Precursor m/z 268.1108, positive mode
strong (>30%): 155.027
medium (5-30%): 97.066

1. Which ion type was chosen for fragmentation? [M+H]+
2. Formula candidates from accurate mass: C7H18ClN7S (+0.9 ppm), C14H18ClNO2 (+3.4 ppm), C9H19Cl2N5 (+6.6 ppm), C10H16F3N3S (+6.8 ppm); 21 CHNOPSFCl formulas within 10 ppm
3. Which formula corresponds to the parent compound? C14H18ClNO2
4. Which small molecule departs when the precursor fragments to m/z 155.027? C6H11NO
5. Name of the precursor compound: (1S)-N-[(3-chloro-4-methoxyphenyl)methyl]-2,2-dimethylcyclopropane-1-carboxamide
6. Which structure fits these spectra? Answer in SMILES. COc1ccc(CNC(=O)C2CC2(C)C)cc1Cl
7. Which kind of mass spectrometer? Bruker timsTOF Pro 2
8. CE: 20 eV
9. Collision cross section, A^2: 165.5
